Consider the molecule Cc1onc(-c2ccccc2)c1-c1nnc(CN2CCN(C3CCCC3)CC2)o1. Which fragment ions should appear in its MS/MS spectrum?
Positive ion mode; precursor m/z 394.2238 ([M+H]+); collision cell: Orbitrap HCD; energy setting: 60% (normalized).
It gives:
m/z	相対強度 (%)
56.0492	21
58.0649	9
70.0648	68
98.0836	10
99.0914	22
110.0962	13
124.1119	32
167.1543	100
